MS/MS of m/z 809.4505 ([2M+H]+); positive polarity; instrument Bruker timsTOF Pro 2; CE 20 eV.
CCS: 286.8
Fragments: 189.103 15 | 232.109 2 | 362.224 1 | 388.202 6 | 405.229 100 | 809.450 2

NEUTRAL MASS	404.2212
FORMULA	C24H28N4O2
SMILES	CC(NC(=O)c1cc2cc(C(C)(C)C)ccc2[nH]1)c1cccc(N2CCNC2=O)c1
